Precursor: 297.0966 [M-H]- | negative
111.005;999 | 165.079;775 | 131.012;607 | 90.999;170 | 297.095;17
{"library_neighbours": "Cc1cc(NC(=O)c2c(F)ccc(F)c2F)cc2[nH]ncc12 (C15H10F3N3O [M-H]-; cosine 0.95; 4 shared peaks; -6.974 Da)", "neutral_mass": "298.1041", "candidate_formulas": "C13H13F3N4O (-0.9 ppm), C12H17F3O5 (+3.6 ppm), C10H15ClN8O (-6.2 ppm), C11H18F3N2O2P (-6.4 ppm); 39 CHNOPSFCl formulas within 10 ppm", "formula": "C13H13F3N4O", "fragments": "165.079 C7H9N4O-, 131.012 C6H2F3-, 111.005 C6HF2-, 90.999 C6F-", "rdbe": "8", "groups": "amide; benzene ring; aryl fluoride", "smiles": "Cc1nc(CCCNC(=O)c2c(F)cc(F)cc2F)n[nH]1", "instrument": "Bruker timsTOF Pro 2", "collision_energy": "20/40/60 eV combined", "ccs": "163.7"}
